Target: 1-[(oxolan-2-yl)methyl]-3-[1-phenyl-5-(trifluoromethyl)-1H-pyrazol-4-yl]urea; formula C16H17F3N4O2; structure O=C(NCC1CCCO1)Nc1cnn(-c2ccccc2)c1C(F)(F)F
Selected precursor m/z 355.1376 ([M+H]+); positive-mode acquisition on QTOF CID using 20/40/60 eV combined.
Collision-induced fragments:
moz 67.0543 | ab 10
moz 85.0648 | ab 40
moz 102.0917 | ab 100
moz 188.0626 | ab 9
moz 208.0684 | ab 17
moz 228.0748 | ab 35
moz 234.0479 | ab 9
moz 355.1379 | ab 28
